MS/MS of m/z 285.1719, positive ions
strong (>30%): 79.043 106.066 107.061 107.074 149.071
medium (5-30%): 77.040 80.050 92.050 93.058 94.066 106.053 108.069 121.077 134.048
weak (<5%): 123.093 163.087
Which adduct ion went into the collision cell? [M+H]+
Which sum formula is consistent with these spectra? C16H20N4O
Tentative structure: CCC(NC(=O)NCc1ccc(C)nc1)c1ccncc1
Instrument: Bruker timsTOF Pro 2
Collision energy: 60 eV
Collision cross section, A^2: 162.8
